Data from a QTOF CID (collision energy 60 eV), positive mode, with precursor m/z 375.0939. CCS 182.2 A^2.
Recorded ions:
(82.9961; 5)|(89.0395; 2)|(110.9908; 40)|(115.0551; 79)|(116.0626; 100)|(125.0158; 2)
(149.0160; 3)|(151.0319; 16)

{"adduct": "[M+H]+", "formula": "C19H19ClN2O2S", "groups": "amide; benzene ring; piperazine; thiophene; aryl chloride", "smiles": "O=C(c1ccsc1)N1CCN(C(=O)C2(c3cccc(Cl)c3)CC2)CC1"}
